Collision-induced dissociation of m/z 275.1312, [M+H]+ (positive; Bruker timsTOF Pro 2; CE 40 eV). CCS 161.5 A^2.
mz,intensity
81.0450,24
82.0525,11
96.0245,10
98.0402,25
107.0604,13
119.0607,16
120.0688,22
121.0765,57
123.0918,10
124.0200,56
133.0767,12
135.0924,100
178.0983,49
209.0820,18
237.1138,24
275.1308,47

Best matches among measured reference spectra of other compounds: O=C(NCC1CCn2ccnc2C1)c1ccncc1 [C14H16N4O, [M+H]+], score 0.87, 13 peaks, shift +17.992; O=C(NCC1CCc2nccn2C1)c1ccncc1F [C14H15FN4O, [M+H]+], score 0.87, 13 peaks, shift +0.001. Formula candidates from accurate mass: C13H20ClFN2O (-3.3 ppm), C14H15FN4O (+3.4 ppm), C14H23FS2 (+5.1 ppm); 21 CHNOPSFCl formulas within 10 ppm. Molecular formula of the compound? C14H15FN4O. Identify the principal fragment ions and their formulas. 178.0983 C9H12N3O+; 124.0200 C6H3FNO+; 121.0765 C7H9N2+. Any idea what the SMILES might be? O=C(NCC1CCn2ccnc2C1)c1ccncc1F. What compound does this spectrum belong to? 3-fluoro-N-({5H,6H,7H,8H-imidazo[1,2-a]pyridin-7-yl}methyl)pyridine-4-carboxamide.
